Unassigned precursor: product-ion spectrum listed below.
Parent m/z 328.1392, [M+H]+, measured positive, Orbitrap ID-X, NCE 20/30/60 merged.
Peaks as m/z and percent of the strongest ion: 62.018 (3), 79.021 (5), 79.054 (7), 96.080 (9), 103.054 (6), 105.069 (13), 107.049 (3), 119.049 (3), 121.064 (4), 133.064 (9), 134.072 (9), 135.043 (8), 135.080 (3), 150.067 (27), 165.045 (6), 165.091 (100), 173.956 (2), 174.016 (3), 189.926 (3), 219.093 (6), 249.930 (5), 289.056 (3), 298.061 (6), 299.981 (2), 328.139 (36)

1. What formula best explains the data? C16H17N5O3
2. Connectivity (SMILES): COc1ccc(CCNC(=O)c2nc3ncccn3n2)cc1OC
3. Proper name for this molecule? N-[2-(3,4-dimethoxyphenyl)ethyl][1,2,4]triazolo[1,5-a]pyrimidine-2-carboxamide
